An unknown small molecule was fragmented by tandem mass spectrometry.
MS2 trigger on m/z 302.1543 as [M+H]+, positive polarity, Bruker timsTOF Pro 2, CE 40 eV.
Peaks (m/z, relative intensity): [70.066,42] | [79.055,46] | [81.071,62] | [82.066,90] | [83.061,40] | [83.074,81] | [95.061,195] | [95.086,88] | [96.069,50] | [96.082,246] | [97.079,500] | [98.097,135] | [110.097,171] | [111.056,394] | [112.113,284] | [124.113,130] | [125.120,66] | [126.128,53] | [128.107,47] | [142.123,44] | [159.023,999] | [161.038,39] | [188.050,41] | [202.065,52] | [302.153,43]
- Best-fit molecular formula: C13H23N3O3S
- SMILES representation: Cc1cnn(C)c1S(=O)(=O)N1CCCC(CCO)CC1
